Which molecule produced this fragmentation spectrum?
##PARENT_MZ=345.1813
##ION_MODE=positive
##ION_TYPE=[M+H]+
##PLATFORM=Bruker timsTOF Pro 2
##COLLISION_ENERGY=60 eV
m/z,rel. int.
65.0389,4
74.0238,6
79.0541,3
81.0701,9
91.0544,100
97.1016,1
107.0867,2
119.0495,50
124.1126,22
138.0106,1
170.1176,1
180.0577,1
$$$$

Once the [M+H]+ adduct is accounted for, M = 345.1813 - 1.0073 = 344.1740 Da.
Tolerance 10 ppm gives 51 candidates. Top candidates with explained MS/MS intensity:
C12H24N8O2S -0.8 ppm, 100%
C19H24N2O4 +1.2 ppm, 100%
C16H25FN2O5 -2.1 ppm, 100%
Rather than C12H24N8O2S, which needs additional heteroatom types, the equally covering C19H24N2O4 is selected (+1.2 ppm, RDBE 9).
Key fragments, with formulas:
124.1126 C8H14N+, loss of C11H11NO4
119.0495 C8H7O+, loss of C11H18N2O3
91.0544 C7H7+, loss of C12H18N2O4
81.0701 C6H9+, loss of C13H16N2O4
74.0238 C2H4NO2+, loss of C17H21NO2
Fragment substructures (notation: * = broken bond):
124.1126 *C1CC2CCCCC2N1*
119.0495 *C(=O)c1ccccc1C
91.0544 *c1ccccc1C
81.0701 *C1CCCCC1*
Pretty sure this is Cc1ccccc1C(=O)NCC(=O)N1C(C(=O)O)CC2CCCCC21 - formula checks out as C19H24N2O4.
